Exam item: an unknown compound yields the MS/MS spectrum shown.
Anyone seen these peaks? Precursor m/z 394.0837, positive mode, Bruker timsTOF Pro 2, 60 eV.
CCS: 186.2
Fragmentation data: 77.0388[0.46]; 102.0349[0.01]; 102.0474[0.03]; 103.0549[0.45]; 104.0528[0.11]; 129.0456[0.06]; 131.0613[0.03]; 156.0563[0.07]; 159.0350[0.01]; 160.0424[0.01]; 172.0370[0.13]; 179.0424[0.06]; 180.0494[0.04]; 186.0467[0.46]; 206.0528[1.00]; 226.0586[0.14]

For [M+H]+ the neutral molecule weighs 394.0837 - 1.0073 = 393.0764.
Accurate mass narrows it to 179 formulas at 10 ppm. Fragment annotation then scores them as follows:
C11H14F3N9S2 -0.4 ppm, 100%
C13H12FN9O3S -0.9 ppm, 100%
C13H20N3O7PS +1.2 ppm, 100%
C18H14F3N3O2S +1.4 ppm, 100%
C16H11N9O2S +2.0 ppm, 100%
Candidates C18H14F3N3O2S and C11H14F3N9S2 explain the spectrum equally; C18H14F3N3O2S is correct (+1.4 ppm, RDBE 12).
Peak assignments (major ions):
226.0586 C10H7F3N3+, loss of C8H8O2S
206.0528 C10H6F2N3+, loss of C8H9FO2S
186.0467 C10H5FN3+, loss of C8H10F2O2S
77.0388 C6H5+, loss of C12H10F3N3O2S; phenyl
Interpreted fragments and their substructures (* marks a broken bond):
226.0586 *Nc1cnn(-c2ccccc2)c1C(F)(F)F
77.0388 *c1ccccc1
Conclusion: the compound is C=Cc1ccc(S(=O)(=O)Nc2cnn(-c3ccccc3)c2C(F)(F)F)cc1, formula C18H14F3N3O2S.
